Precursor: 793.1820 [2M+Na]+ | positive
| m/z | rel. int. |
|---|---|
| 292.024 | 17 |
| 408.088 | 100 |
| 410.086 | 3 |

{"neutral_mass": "385.0959", "formula": "C18H18F3NO3S", "instrument": "Bruker timsTOF Pro 2", "collision_energy": "40 eV", "ccs": "268.8"}
